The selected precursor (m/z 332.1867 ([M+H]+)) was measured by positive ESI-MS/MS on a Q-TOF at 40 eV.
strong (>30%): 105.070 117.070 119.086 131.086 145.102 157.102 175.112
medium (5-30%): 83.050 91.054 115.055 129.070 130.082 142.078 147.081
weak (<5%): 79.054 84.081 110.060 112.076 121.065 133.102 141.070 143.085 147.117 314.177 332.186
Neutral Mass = 331.1784
Candidate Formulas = C19H25NO4 (+3.2 ppm), C13H27F2NO6 (-3.7 ppm), C17H22FN5O (-4.3 ppm), C19H26ClN3 (-6.3 ppm); 27 CHNOPSFCl formulas within 10 ppm
Formula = C19H25NO4
Fragments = 145.102 C11H13+; 131.086 C10H11+; 119.086 C9H11+; 117.070 C9H9+; 105.070 C8H9+
Smiles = Cc1ccc(C2(C(=O)N3CCC(C(=O)O)CC3)CCOCC2)cc1
